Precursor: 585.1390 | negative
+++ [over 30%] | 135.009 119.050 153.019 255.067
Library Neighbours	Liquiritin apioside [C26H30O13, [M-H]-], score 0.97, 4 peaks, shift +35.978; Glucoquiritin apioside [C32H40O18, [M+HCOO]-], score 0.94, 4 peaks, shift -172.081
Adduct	[M+Cl]-
Formula	C26H30O13
Fragments	153.019 C7H5O4-, 135.009 C7H3O3-, 119.050 C8H7O-
Np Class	Shikimates and Phenylpropanoids; Flavonoids
Groups	ketone, phenol, alcohol, glycoside, benzene ring
Smiles	O=C(C=Cc1ccc(OC2OC(CO)C(O)C(O)C2OC2OCC(O)(CO)C2O)cc1)c1ccc(O)cc1O
Name	Isoliquiritin apioside
Instrument	Orbitrap ID-X
Collision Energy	60% (normalized)
